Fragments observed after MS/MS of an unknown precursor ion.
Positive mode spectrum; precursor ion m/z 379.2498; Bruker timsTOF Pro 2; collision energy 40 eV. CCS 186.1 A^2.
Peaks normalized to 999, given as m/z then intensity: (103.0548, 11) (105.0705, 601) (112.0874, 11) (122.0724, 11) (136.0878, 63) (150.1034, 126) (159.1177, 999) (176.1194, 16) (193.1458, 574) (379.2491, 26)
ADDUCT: [M+H]+
FORMULA: C23H30N4O
SMILES: Cc1cccc(C2(C(=O)N3CCCN(c4ccc(C)nn4)CC3)CCCC2)c1
